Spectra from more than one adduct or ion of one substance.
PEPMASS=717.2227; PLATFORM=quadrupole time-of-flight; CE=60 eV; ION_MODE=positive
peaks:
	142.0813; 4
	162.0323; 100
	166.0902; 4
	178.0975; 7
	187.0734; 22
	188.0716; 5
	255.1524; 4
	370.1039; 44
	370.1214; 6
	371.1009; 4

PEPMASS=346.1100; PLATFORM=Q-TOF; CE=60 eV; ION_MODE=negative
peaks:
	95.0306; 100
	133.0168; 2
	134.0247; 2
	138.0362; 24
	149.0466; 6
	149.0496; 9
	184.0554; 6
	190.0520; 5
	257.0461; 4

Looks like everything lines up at 347.1167 from 717.2227 as [2M+Na]+; 347.1173 from 346.1100 as [M-H]- neutral.
{"formula": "C18H18FNO5", "fragments": "from the [M-H]- precursor, 138.0362 C7H5FNO-, 95.0306 C6H4F-", "smiles": "COc1ccc(C(CC(=O)O)NC(=O)c2cccc(F)c2)cc1OC"}
